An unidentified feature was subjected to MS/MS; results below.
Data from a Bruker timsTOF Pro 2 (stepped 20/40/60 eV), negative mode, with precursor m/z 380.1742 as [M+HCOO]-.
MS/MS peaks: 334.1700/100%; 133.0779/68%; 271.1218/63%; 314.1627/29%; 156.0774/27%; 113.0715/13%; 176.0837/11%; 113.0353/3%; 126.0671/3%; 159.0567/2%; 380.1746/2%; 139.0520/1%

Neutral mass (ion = [M+HCOO]-): 380.1742 - 44.9982 = 335.1760 Da.
Accurate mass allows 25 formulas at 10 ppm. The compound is C16H22FN5O2 (+0.7 ppm, 8 rings plus double bonds).
Main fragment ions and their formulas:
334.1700 C16H21FN5O2-, loss of formic acid from the adduct (CH2O2)
314.1627 C16H20N5O2-, loss of CH3FO2
176.0837 C6H11FN3O2-, loss of C11H12N2O2
156.0774 C6H10N3O2-, loss of C11H13FN2O2
133.0779 C5H10FN2O-, loss of C12H13N3O3
113.0715 C5H9N2O-, loss of C12H14FN3O3
113.0353 C4H5N2O2-, loss of C13H18FN3O2
Conclusion: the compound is CC(NC(=O)NCCc1nn(C)c2ccccc12)C(=O)NCCF, formula C16H22FN5O2.
